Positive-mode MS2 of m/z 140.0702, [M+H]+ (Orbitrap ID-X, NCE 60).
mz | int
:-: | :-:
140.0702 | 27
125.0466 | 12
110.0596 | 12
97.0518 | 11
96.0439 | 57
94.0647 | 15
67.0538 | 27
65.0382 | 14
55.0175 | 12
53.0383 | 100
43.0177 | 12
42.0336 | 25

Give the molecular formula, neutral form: C7H9NO2
Groups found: pyridine
Annotation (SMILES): Cc1c(O)c(=O)ccn1C
Name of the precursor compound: deferiprone
